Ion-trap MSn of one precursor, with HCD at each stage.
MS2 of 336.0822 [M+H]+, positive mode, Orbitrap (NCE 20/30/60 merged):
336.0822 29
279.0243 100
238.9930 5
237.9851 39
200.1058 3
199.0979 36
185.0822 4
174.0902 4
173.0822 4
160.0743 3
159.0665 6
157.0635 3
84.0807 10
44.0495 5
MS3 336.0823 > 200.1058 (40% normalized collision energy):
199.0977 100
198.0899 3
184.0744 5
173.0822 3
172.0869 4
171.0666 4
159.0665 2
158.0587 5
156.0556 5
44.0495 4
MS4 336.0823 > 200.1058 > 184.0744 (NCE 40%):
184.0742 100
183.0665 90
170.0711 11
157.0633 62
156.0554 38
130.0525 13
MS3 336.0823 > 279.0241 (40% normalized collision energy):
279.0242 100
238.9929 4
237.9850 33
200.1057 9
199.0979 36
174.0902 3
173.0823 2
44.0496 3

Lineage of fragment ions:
C14H19BrN5+ -(C3H7BrN)-> C11H12N4+ -(CH4)-> C10H8N4+
C14H19BrN5+ -(C3H7N)-> C11H12BrN4+
Formula	C14H18BrN5
Smiles	CN1CCN(c2ncnc3c2c(Br)cn3C2CC2)CC1
